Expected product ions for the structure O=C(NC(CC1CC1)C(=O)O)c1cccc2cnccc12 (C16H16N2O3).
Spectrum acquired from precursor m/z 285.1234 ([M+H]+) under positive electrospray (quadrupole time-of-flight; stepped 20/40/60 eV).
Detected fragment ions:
ProductMz: 285.124; 239.118; 173.072; 158.061; 129.058; 128.050
rel_int: 999; 240; 179; 61; 559; 65
ann: C16H17N2O3+; C15H15N2O+; C10H9N2O+; C10H8NO+; C9H7N+; C9H6N+
